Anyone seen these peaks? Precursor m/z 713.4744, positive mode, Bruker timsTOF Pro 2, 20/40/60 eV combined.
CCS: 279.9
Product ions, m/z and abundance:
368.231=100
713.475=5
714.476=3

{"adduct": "[2M+Na]+", "formula": "C20H31N3O2"}
